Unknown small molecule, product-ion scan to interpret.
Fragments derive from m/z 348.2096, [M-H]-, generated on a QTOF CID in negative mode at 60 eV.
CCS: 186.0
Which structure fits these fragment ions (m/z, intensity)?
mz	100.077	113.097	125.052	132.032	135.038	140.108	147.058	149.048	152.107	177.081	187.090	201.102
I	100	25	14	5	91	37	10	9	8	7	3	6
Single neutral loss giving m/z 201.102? C7H14FNO
Deduce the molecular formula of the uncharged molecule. C19H28FN3O2
Hydrogen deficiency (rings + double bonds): 7
Functional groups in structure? amide; aniline nitrogen; benzene ring; pyrrolidine; aryl fluoride
Translate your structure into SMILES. CC(C)(C)C(=O)NCCCC(=O)Nc1c(F)cccc1N1CCCC1
